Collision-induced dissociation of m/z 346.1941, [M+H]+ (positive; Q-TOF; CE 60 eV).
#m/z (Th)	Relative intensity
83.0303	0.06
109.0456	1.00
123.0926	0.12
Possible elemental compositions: C10H26F2N7O2P (+4.2 ppm), C19H24FN3O2 (+4.5 ppm), C16H28FN3O2S (-5.2 ppm), C9H28FN9S2 (-7.2 ppm); 38 CHNOPSFCl formulas within 10 ppm. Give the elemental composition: C19H24FN3O2. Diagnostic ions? 109.0456 = fluorobenzyl. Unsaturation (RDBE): 9. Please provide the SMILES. C1(C(NC(=O)C(C)n2nc(C)cc2C)c2ccc(F)cc2)CCCO1.
